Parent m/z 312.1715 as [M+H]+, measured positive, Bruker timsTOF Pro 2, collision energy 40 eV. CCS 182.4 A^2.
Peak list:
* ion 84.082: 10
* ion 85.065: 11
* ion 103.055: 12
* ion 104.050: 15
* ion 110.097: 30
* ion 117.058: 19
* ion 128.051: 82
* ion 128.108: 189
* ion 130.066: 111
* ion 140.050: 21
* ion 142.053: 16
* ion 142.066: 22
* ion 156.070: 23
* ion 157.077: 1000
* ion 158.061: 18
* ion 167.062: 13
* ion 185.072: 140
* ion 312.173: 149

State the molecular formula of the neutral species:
C18H21N3O2
SMILES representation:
O=C(Cc1cnn(-c2ccccc2)c1)N1CCOC2CCCC21
